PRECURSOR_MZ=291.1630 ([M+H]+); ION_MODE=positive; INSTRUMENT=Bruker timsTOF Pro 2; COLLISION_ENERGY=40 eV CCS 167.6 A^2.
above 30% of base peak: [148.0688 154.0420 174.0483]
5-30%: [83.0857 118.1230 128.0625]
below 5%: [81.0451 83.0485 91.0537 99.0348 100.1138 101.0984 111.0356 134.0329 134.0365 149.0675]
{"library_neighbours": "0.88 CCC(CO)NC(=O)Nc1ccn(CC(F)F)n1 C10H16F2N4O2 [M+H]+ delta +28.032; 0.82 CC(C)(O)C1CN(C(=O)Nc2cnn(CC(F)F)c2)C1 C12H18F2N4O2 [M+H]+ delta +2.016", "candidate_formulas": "C12H20F2N4O2 (+1.0 ppm), C17H23ClN2 (+2.6 ppm), C9H21F3N4O3 (-2.9 ppm), C15H19FN4O (+4.9 ppm), C12H23FN4OS (-6.7 ppm); 16 CHNOPSFCl formulas within 10 ppm", "formula": "C12H20F2N4O2", "precursor_ion": "C12H21F2N4O2+", "fragments": "174.0483 C6H6F2N3O+, 148.0688 C5H8F2N3+, 118.1230 C6H16NO+, 111.0356 C5H4FN2+, 100.1138 C6H14N+, 83.0857 C6H11+, 81.0451 C4H5N2+", "rdbe": "4", "smiles": "CC(C)(C)C(CO)NC(=O)Nc1ccn(CC(F)F)n1", "name": "1-[1-(2,2-difluoroethyl)-1H-pyrazol-3-yl]-3-[(2S)-1-hydroxy-3,3-dimethylbutan-2-yl]urea"}
